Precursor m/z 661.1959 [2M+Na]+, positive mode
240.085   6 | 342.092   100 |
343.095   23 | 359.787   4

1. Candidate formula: C14H16F3NO4
2. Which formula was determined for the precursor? C28H32F6N2NaO8+
3. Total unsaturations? 6
4. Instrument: Bruker timsTOF Pro 2
5. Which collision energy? 60 eV
6. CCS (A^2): 231.5
